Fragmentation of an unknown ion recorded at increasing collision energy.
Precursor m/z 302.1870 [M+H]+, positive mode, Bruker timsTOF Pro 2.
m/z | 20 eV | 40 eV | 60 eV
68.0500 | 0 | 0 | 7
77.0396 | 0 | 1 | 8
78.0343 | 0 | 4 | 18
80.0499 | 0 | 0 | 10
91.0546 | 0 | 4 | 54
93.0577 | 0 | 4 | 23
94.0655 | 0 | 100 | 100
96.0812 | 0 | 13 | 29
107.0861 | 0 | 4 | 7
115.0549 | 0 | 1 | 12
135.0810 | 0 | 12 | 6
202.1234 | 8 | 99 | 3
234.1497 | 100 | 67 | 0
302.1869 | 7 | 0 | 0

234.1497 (C14H20NO2+) is most intense at low collision energy but is overtaken by 94.0655 (C6H8N+) at high collision energy.
1. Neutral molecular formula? C17H23N3O2
2. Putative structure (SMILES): c1(C2CC(OC)CN2CCOc2cccc(C)c2)ncc[nH]1
3. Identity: 2-[(2S,4R)-4-methoxy-1-[2-(3-methylphenoxy)ethyl]pyrrolidin-2-yl]-1H-imidazole
